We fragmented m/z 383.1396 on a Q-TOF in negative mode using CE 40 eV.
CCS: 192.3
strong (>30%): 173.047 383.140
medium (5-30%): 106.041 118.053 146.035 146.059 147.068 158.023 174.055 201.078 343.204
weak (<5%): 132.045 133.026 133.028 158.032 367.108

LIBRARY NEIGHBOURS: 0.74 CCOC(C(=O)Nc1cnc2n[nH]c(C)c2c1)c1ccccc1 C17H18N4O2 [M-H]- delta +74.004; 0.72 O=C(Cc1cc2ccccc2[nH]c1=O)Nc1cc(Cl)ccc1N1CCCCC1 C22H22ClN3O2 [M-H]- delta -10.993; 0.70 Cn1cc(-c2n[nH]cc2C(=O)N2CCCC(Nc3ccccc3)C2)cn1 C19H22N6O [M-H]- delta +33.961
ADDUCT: [M-H]-
FORMULA: C19H21ClN6O
FRAGMENTS: 201.078 C10H9N4O-, 173.047 C8H5N4O-, 147.068 C7H7N4-, 146.035 C7H4N3O-, 106.041 C5H4N3-
GROUPS: amide, aniline nitrogen, benzene ring, pyrazole, aryl chloride
SMILES: C1CN(C(=O)c2c[nH]nc2-c2cnn(C)c2)CCCN1c1ccccc1Cl
